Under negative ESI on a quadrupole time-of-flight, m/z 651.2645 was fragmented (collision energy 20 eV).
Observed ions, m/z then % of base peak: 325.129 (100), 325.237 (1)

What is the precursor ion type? [2M-H]-
Suggest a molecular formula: C15H17F3N4O
Key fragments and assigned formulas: 325.129 C15H16F3N4O-
